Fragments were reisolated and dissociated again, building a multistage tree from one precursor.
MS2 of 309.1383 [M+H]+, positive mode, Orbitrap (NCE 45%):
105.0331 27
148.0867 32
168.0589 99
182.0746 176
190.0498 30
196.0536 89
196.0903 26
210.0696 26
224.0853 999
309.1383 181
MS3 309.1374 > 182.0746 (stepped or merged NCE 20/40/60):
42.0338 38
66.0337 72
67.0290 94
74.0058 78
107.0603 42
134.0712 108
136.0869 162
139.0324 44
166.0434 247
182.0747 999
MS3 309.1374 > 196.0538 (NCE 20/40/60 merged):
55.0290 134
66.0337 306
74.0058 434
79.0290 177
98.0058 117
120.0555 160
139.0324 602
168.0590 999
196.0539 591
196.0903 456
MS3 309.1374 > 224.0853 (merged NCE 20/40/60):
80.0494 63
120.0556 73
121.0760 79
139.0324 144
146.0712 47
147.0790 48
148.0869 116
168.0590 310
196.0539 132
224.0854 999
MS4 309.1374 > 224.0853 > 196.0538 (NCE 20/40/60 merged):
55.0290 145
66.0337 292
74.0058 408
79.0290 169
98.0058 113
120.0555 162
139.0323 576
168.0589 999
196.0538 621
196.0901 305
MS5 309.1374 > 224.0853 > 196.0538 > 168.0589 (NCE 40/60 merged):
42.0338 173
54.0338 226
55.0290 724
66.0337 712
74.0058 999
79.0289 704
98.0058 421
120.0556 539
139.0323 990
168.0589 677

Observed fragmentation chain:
C14H21N4O2S+ -(C6H9NO2)-> C8H12N3S+
C14H21N4O2S+ -(C6H11NO)-> C8H10N3OS+
C14H21N4O2S+ -(C4H7NO)-> C10H14N3OS+ -(C2H4)-> C8H10N3OS+ -(CO)-> C7H10N3S+
Question: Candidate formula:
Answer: C14H20N4O2S
Question: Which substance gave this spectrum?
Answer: N-cyclopropyl-4-[6-methyl-2-(methylsulfanyl)pyrimidin-4-yl]morpholine-2-carboxamide
Question: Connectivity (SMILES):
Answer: CSc1nc(C)cc(N2CCOC(C(=O)NC3CC3)C2)n1
